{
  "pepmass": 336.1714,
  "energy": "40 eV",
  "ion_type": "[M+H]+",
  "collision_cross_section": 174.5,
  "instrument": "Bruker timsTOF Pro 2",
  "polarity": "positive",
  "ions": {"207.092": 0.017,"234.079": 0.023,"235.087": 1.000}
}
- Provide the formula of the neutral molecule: C20H21N3O2
- SMILES: c1(NCc2ccccc2C#N)ccccc1C(=O)N1CCCC1CO
